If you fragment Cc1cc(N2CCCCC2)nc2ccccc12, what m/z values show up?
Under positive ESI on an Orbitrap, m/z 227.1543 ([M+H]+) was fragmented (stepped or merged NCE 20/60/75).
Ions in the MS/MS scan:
MEDIUM: 225.1394	197.1078 [C13H13N2+]	171.0921 [C11H11N2+]	159.0920 [C10H11N2+]	142.0654 [C10H8N+]	115.0544
LARGE: 227.1547 [C15H19N2+]
